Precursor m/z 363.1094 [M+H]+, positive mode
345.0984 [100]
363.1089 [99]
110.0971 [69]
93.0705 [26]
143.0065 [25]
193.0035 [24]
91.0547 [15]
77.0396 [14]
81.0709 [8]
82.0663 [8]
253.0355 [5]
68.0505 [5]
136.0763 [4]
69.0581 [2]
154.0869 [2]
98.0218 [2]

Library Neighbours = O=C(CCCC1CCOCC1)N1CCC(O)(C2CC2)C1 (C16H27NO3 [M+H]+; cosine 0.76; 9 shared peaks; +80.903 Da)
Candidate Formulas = C16H18ClF3N2O2 (+3.4 ppm), C19H14F4N2O (-5.8 ppm), C13H19ClN4O6 (+7.8 ppm); 116 CHNOPSFCl formulas within 10 ppm
Formula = C16H18ClF3N2O2
Fragments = 345.0984 C16H17ClF3N2O+; 193.0035 C8H5ClF3+; 110.0971 C7H12N+; 91.0547 C7H7+; 81.0709 C6H9+
Diagnostic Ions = 91.0547 = benzyl/tropylium
Groups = alcohol; urea; benzene ring; pyrrolidine; trifluoromethyl; aryl chloride
Smiles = O=C(NC(c1ccc(Cl)cc1)C(F)(F)F)N1CCC2CCC(O)C21
Instrument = Bruker timsTOF Pro 2
Collision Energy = 20/40/60 eV combined
Ccs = 181.6
